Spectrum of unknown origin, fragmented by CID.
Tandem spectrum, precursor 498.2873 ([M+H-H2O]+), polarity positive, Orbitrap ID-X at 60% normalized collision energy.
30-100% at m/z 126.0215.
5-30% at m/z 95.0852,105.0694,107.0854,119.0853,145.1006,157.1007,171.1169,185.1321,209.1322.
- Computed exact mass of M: 515.2917
- Which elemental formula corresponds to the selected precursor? C26H44NO6S+
- Fragmentation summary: 185.1321 C14H17+, 171.1169 C13H15+, 157.1007 C12H13+, 145.1006 C11H13+, 126.0215 C2H8NO3S+, 107.0854 C8H11+, 105.0694 C8H9+, 95.0852 C7H11+
- Assignment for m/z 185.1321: C14H17+
- What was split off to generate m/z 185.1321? C12H27NO6S
- Formula: C26H45NO7S
- What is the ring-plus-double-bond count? 5
- Structural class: Steroids and steroid derivatives
- Natural-product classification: Terpenoids / Steroids / Cholane steroids
- Substructures: amide, alcohol, sulfonic acid, steroid-type tetracycle
- Compound: Taurocholic acid
- Can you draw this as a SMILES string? CC(CCC(=O)NCCS(=O)(=O)O)C1CCC2C3C(O)CC4CC(O)CCC4(C)C3CC(O)C12C
- Genus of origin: Homo
